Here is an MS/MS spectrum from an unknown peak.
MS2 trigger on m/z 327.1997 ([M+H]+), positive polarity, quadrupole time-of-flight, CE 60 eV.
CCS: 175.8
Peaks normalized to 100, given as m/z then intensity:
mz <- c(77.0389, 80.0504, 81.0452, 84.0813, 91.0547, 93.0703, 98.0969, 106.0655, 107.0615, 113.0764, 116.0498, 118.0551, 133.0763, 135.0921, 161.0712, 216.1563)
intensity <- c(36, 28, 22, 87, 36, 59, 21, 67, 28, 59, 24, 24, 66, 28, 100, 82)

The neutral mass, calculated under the [M+H]+ assumption, is 327.1997 - 1.0073 = 326.1924 Da.
At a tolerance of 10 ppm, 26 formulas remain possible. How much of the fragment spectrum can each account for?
C11H22N10O2 -0.9 ppm, 82%
C16H24F2N4O +1.9 ppm, 97%
C16H27FN4S -5.0 ppm, 66%
C19H23FN4 +5.4 ppm, 66%
m/z 113.0764 unexplained by C11H22N10O2; explained by C16H24F2N4O as C7H10F+.
Since C16H24F2N4O explains more fragment intensity than any rival, it was chosen (+1.9 ppm, RDBE 6).
Product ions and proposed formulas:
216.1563 C12H20F2N+, loss of C4H5N3O
161.0712 C9H9N2O+, loss of C7H16F2N2
133.0763 C8H9N2+, loss of C8H16F2N2O
113.0764 C7H10F+, loss of C9H15FN4O
106.0655 C7H8N+, loss of C9H17F2N3O
93.0703 C7H9+, loss of C9H16F2N4O
84.0813 C5H10N+, loss of C11H15F2N3O; tetrahydropyridinium (piperidine type)
Substructures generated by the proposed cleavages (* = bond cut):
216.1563 *C1CCCCN1CC1CCC(F)(F)CC1
84.0813 *C1CCCCN1*
Spectrum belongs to 5-{1-[(4,4-difluorocyclohexyl)methyl]piperidin-2-yl}-1H-pyrazole-4-carboxamide (C16H24F2N4O); structure given as NC(=O)c1cn[nH]c1C1CCCCN1CC1CCC(F)(F)CC1.
